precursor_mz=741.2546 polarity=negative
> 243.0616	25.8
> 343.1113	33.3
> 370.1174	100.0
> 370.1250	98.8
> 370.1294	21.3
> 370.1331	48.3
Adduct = [2M-H]-
Formula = C19H21N3O3S
Rdbe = 11
Instrument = Bruker timsTOF Pro 2
Collision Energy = 40 eV
Ccs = 260.1
